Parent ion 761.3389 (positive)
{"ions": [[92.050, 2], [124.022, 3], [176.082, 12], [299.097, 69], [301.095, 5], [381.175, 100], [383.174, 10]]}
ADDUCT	[2M+H]+
NEUTRAL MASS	380.1671
FORMULA	C21H24N4OS
FRAGMENTS	381.175 C21H25N4OS+, 299.097 C15H15N4OS+, 176.082 C9H10N3O+
SMILES	COc1ccc(-c2nnc(SCc3cccnc3)n2C2CCCCC2)cc1
NAME	3-({[4-cyclohexyl-5-(4-methoxyphenyl)-4H-1,2,4-triazol-3-yl]sulfanyl}methyl)pyridine
INSTRUMENT	Bruker timsTOF Pro 2
COLLISION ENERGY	20/40/60 eV combined
CCS	279.0
